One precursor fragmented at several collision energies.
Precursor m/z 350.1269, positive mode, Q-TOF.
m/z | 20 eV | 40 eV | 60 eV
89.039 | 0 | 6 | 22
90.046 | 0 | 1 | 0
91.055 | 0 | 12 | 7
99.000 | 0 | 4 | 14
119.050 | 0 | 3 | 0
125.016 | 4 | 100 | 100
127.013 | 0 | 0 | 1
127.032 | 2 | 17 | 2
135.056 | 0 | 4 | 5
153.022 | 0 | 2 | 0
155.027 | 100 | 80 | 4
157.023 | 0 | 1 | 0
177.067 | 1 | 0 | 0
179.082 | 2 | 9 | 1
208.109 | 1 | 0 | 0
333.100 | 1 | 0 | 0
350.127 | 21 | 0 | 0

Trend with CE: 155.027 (C8H8ClO+) dominant early, 125.016 (C7H6Cl+) dominant late.
Question: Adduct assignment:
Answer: [M+H]+
Question: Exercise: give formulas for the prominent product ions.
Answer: 155.027 C8H8ClO+; 127.032 C7H8Cl+; 125.016 C7H6Cl+; 99.000 C5H4Cl+; 91.055 C7H7+; 89.039 C7H5+
Question: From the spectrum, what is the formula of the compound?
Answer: C17H20ClN3O3
Question: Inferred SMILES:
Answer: COc1c(Cl)cccc1CNC(=O)c1n[nH]c2c1CC(C)OC2C
